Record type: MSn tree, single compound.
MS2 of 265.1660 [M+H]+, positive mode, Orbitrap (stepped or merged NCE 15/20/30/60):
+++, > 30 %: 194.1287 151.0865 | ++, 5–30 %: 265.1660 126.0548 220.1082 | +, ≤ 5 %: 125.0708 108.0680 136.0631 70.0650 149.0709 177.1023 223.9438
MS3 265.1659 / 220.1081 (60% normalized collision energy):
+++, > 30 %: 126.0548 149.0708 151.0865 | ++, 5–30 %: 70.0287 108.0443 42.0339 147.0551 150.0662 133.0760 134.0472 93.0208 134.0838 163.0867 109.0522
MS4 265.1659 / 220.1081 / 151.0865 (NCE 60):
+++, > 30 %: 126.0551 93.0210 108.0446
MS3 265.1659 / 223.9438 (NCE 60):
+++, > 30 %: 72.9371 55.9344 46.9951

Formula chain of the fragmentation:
C13H21N4O2+, minus C2H7N gives C11H14N3O2+, minus C3H3NO gives C8H11N2O+
{"formula": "C13H20N4O2", "smiles": "CCNC(=O)N1CCN(c2cc(OC)ccn2)CC1"}
